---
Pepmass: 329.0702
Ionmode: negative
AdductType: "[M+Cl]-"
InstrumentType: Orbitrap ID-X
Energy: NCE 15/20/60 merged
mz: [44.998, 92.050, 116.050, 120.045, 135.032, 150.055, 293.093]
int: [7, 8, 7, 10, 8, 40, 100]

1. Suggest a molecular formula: C17H14N2O3
2. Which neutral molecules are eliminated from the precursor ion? ClH (hydrogen chloride) to 293.093
3. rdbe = 12
4. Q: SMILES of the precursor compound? COC(=O)c1ccccc1NC(=O)c1c[nH]c2ccccc12
5. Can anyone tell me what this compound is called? Cephalandole B
